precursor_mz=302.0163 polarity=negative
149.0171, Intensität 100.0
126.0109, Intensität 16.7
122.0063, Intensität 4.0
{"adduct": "[M-H]-", "neutral_mass": "303.0233", "candidate_formulas": "C8H9ClF3N3O4 (+0.7 ppm), C14H10ClN3OS (+0.9 ppm), C7H9F3N3O5P (+1.3 ppm), C11H8ClF2N3O3 (+4.5 ppm), C12H15ClNO2PS (-4.6 ppm); 27 CHNOPSFCl formulas within 5 ppm", "formula": "C14H10ClN3OS", "fragments": "126.0109 C6H5ClN-", "smiles": "O=C(Nc1nc2ccccc2s1)Nc1ccccc1Cl", "instrument": "Orbitrap ID-X", "collision_energy": "60% (normalized)"}
